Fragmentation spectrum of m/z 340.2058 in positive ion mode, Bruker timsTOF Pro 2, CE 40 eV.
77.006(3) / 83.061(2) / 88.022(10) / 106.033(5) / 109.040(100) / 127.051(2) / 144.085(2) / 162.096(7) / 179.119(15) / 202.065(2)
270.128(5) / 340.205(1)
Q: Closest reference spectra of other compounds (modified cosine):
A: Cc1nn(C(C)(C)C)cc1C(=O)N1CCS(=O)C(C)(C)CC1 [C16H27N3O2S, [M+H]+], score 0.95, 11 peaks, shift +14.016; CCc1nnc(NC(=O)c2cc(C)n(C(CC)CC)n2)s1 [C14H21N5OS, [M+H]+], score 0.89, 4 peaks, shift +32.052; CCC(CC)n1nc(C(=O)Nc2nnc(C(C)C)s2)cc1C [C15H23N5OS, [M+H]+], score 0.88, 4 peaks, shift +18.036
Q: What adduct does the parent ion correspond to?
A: [M+H]+
Q: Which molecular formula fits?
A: C17H29N3O2S
Q: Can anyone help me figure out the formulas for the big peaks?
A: 179.119 C10H15N2O+, 109.040 C5H5N2O+, 88.022 C3H6NS+
Q: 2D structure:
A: CCC(CC)n1ncc(C(=O)N2CCS(=O)C(C)(C)CC2)c1C
Q: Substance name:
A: 7,7-dimethyl-4-[5-methyl-1-(pentan-3-yl)-1H-pyrazole-4-carbonyl]-1lambda4,4-thiazepan-1-one
